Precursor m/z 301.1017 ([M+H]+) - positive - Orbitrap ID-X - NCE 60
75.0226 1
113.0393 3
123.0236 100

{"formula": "C13H17FN2O3S", "class": "Benzoic acids and derivatives", "smiles": "CS(=O)(=O)N1CCCN(C(=O)c2ccccc2F)CC1"}
